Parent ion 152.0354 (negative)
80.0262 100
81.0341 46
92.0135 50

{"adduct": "[M-H]-", "candidate_formulas": "C7H7NO3 (+0.5 ppm), C5H9F2NS (+2.0 ppm)", "formula": "C7H7NO3", "fragments": "92.0135 C5H2NO-", "neutral_losses": "C2H4O2 (acetic acid) to 92.0135", "smiles": "c1ccc(=O)n(CC(=O)O)c1", "instrument": "Orbitrap ID-X", "collision_energy": "60% (normalized)"}
